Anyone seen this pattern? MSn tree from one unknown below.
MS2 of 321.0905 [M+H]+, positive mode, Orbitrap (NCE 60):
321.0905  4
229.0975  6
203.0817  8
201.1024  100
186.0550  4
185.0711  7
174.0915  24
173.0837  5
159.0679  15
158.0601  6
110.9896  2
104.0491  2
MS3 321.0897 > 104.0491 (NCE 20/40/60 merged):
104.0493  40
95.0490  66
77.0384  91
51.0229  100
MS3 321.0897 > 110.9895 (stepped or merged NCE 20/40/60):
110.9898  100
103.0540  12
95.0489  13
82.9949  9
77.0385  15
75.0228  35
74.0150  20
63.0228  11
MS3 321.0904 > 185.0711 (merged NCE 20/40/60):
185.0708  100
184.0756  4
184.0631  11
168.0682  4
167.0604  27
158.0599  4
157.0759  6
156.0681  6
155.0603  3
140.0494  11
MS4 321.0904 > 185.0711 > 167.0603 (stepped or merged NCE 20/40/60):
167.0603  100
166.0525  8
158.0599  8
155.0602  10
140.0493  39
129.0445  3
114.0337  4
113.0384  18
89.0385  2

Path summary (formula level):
C15H17N2O4S+ -(C4H8O3S)-> C11H9N2O+ -(H2O)-> C11H7N2+
1. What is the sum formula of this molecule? C15H16N2O4S
2. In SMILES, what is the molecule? COc1ccc2nccc(C(=O)NC3CCS(=O)(=O)C3)c2c1
